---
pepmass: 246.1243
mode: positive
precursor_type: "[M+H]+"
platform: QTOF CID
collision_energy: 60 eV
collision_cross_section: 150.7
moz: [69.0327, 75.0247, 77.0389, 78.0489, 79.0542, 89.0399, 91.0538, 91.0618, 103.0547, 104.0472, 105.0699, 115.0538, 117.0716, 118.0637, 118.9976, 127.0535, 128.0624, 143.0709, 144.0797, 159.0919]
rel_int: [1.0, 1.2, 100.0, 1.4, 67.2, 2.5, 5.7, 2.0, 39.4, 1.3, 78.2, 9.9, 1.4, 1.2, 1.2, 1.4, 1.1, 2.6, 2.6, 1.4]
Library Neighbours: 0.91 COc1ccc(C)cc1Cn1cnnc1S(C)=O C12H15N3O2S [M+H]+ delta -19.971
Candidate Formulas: C13H15N3O2 (+2.4 ppm), C11H20NO3P (-4.3 ppm), C10H19ClF3N (+4.9 ppm), C7H17F2N3O4 (-6.9 ppm); 10 CHNOPSFCl formulas within 10 ppm
Formula: C13H15N3O2
Fragments: 105.0699 C8H9+, 79.0542 C6H7+, 77.0389 C6H5+
Groups: urea, benzene ring
Smiles: Cc1ccc(CNC(=O)Nc2cc(C)on2)cc1
